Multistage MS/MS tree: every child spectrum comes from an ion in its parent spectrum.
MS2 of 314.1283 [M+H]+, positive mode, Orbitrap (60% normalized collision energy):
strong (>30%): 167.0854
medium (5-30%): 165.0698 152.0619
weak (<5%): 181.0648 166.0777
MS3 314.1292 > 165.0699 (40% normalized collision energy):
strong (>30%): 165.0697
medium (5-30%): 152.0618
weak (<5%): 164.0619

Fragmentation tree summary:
C20H16N3O+ -(C7H7N3O)-> C13H9+
- MolecularFormula: C20H15N3O
- Output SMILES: O=C(Cn1nnc2ccccc21)c1ccc(-c2ccccc2)cc1
